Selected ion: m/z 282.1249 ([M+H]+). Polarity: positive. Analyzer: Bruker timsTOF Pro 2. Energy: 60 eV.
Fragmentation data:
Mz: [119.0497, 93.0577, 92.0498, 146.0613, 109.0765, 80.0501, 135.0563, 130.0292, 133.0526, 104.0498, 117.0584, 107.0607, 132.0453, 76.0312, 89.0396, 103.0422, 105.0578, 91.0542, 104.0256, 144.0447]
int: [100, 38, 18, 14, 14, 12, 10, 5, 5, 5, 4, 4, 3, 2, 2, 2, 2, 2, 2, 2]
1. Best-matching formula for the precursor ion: C16H16N3O2+
2. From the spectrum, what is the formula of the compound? C16H15N3O2
3. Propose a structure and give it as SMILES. COc1ccc2cc(C(=O)NCc3cccnc3)[nH]c2c1
4. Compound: 6-methoxy-N-[(pyridin-3-yl)methyl]-1H-indole-2-carboxamide
